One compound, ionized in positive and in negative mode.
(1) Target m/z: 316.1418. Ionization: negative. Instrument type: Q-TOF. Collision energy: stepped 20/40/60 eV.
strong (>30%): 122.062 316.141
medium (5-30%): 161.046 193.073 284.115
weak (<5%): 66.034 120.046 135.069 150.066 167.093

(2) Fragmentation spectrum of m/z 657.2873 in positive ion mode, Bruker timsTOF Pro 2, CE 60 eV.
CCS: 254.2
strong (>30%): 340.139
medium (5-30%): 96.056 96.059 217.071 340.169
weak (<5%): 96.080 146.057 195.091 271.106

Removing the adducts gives 317.1491 from 316.1418 as [M-H]-, 317.1490 from 657.2873 as [2M+Na]+.
Q: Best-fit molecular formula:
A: C15H19N5O3
Q: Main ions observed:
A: from the [2M+Na]+ precursor, 340.139 C15H19N5NaO3+; 271.106 C13H16N2NaO3+; 96.080 C6H10N+; 96.056 C4H6N3+
Q: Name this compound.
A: 3-[(2S,4R)-4-methoxy-2-(1H-1,2,4-triazol-5-yl)pyrrolidine-1-carbonyl]-4,5,6,7-tetrahydro-1,2-benzoxazole
Q: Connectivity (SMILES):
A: COC1CC(c2ncn[nH]2)N(C(=O)c2noc3c2CCCC3)C1
